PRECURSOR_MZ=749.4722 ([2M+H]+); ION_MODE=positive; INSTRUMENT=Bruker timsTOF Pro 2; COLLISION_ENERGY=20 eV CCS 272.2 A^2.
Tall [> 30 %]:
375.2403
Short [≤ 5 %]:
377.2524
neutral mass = 374.2318
formula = C20H30N4O3
